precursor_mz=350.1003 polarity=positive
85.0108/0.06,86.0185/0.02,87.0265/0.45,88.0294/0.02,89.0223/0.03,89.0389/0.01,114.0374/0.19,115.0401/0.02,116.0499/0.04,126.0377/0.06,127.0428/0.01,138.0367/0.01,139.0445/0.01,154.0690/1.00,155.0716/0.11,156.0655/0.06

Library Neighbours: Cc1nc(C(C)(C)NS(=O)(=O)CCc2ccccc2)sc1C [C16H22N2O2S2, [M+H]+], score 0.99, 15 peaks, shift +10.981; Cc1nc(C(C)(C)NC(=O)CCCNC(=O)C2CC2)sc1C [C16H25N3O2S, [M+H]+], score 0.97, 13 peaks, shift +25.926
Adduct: [M+H]+
Neutral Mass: 349.0919
Formula: C16H19N3O2S2
Smiles: Cc1nc(C(C)(C)NS(=O)(=O)Cc2cccc(C#N)c2)sc1C
Instrument: Bruker timsTOF Pro 2
Collision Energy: 60 eV
Ccs: 175.5
